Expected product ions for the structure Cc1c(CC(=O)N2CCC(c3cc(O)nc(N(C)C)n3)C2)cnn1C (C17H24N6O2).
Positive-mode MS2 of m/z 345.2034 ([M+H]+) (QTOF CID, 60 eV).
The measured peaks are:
| m/z | rel. int. | ion |
|---|---|---|
| 180.1142 | 17 | C9H14N3O+ |
| 178.0986 | 8 | C9H12N3O+ |
| 166.0978 | 2 | C8H12N3O+ |
| 122.0610 | 2 | C7H8NO+ |
| 114.0675 | 2 |  |
| 110.0610 | 22 | C6H8NO+ |
| 109.0769 | 100 | C6H9N2+ |
| 71.0613 | 2 |  |
